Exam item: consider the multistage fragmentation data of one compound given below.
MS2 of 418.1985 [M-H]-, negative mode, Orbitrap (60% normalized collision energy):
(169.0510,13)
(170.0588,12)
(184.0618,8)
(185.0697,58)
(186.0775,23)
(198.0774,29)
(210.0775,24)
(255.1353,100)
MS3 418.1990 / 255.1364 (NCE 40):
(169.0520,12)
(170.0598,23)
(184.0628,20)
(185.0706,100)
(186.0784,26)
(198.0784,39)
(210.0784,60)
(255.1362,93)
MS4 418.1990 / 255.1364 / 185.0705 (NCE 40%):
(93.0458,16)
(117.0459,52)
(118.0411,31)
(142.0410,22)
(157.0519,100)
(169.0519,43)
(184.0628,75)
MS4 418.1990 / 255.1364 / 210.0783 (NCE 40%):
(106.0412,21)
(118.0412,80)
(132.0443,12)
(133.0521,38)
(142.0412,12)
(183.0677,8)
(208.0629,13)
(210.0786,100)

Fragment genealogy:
C22H24N7O2-, minus C9H9NO2 gives C13H15N6-, minus C4H8N gives C9H7N5-
C22H24N7O2-, minus C9H9NO2 gives C13H15N6-, minus C2H7N gives C11H8N5-
What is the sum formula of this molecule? C22H25N7O2
Structure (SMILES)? CCOc1ccccc1NC(=O)N1CCN(c2ccc(Nc3cccnc3)nn2)CC1
